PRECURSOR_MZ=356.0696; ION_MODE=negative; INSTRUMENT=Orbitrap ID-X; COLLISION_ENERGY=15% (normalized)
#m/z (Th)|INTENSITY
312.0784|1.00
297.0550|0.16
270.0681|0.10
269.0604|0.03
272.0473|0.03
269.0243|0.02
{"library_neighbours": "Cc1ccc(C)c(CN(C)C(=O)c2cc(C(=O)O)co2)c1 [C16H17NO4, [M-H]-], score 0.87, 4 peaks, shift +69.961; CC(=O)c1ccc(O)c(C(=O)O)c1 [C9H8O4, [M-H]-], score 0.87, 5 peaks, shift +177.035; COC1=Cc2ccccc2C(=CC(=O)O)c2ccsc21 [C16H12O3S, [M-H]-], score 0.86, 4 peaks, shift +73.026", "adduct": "[M-H]-", "neutral_mass": "357.0768", "candidate_formulas": "C19H16ClNO4 (+0.3 ppm), C11H17ClF5NO4 (+0.7 ppm), C11H14F3N3O7 (-4.2 ppm); 55 CHNOPSFCl formulas within 5 ppm", "formula": "C19H16ClNO4", "fragments": "312.0784 C18H15ClNO2-, 297.0550 C17H12ClNO2-, 270.0681 C16H13ClNO-", "class": "Benzoylindoles", "smiles": "COc1ccc2c(c1)c(CC(=O)O)c(C)n2C(=O)c1ccc(Cl)cc1", "name": "indomethacin", "reported_from": "Penicillium purpurogenum, Penicillium chrysogenum"}
